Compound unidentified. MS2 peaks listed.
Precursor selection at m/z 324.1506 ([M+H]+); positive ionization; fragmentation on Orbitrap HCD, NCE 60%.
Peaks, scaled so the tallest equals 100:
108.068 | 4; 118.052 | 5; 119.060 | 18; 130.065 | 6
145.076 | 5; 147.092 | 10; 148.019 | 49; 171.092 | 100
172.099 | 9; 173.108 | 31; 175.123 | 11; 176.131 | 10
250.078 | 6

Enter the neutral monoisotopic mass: 323.1434
Give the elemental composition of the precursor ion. C19H19FN3O+
Base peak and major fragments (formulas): 176.131 C11H16N2+; 175.123 C11H15N2+; 173.108 C11H13N2+; 172.099 C11H12N2+; 171.092 C11H11N2+; 148.019 C8H3FNO+; 147.092 C9H11N2+; 119.060 C7H7N2+
Label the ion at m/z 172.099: C11H12N2+
Name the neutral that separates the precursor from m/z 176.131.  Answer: C8H3FNO
Formula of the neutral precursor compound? C19H18FN3O
Rings/DBs: 12
Present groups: amide; aniline nitrogen; nitrile; benzene ring; piperidine; aryl fluoride
Molecular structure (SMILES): N#Cc1ccc(C(=O)Nc2ccccc2N2CCCCC2)c(F)c1
